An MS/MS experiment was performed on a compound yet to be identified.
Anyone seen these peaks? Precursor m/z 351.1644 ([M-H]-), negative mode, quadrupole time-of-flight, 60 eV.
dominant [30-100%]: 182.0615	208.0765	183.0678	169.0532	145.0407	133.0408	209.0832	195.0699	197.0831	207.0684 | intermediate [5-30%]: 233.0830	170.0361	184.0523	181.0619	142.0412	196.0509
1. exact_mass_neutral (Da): 352.1711
2. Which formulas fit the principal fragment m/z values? 209.0832 C12H9N4-, 197.0831 C11H9N4-, 196.0509 C11H6N3O-, 183.0678 C10H7N4-, 142.0412 C8H4N3-
3. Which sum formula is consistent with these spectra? C17H22F2N4O2
4. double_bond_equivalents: 8
5. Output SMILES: N1(c2nc3ccccc3nc2NCC(F)(F)CO)CC(C)OC(C)C1
6. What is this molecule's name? 3-{[3-(2,6-dimethylmorpholin-4-yl)quinoxalin-2-yl]amino}-2,2-difluoropropan-1-ol
